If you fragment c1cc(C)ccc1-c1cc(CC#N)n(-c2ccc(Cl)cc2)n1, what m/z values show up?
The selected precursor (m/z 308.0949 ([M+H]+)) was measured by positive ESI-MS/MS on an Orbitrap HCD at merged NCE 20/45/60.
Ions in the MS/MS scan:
Abundant (30-100%): 308.095 [C18H15ClN3+] | Less abundant (5-30%): 115.054 117.070 151.018 177.022 [C9H6ClN2+] 246.115 [C17H14N2+] 268.076 [C16H13ClN2+] | Low abundance (0-5%): 91.054 [C7H7+] 118.065 129.010 129.057 130.065 139.006 155.060 [C10H7N2+] 164.026 245.107 [C17H13N2+] 267.069 [C16H12ClN2+] 281.084 [C17H14ClN2+]
